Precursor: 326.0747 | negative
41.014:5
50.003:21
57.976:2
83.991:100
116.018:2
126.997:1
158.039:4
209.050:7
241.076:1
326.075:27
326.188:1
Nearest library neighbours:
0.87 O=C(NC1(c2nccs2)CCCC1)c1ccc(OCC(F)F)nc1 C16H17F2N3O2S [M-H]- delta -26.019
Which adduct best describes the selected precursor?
[M-H]-
Anyone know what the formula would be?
C12H17N5O2S2
What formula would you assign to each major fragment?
209.050 C8H9N4OS-, 158.039 C5H8N3OS-, 83.991 C3H2NS-
Putative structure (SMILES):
N(CC(C)Nc1nc(CCOC)ns1)C(=O)c1ccsn1
Instrument:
Orbitrap ID-X, MSn scans merged into one pseudo-MS2
Which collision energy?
NCE 20/30/40/60 merged
